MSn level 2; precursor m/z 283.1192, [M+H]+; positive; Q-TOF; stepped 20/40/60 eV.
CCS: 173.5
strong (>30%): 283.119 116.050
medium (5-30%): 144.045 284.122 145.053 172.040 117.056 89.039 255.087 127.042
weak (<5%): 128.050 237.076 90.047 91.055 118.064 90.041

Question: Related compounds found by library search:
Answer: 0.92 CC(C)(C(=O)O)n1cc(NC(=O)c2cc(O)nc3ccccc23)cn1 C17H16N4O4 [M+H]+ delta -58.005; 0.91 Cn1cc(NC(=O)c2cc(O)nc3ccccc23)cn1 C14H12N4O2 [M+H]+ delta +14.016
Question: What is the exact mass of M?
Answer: 282.1117
Question: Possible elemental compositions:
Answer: C15H14N4O2 (+0.9 ppm), C12H18ClF3N2 (+3.1 ppm), C11H22O6S (-6.3 ppm), C12H20F2O3S (+6.4 ppm); 27 CHNOPSFCl formulas within 10 ppm
Question: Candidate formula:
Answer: C15H14N4O2
Question: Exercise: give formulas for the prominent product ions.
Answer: 255.087 C13H11N4O2+, 172.040 C10H6NO2+, 144.045 C9H6NO+, 127.042 C9H5N+, 116.050 C8H6N+
Question: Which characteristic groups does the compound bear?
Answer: amide, benzene ring, pyridine, pyrazole
Question: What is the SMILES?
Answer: N(C(=O)c1cc(O)nc2ccccc12)c1cnn(CC)c1
Question: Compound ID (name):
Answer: N-(1-ethyl-1H-pyrazol-4-yl)-2-hydroxyquinoline-4-carboxamide
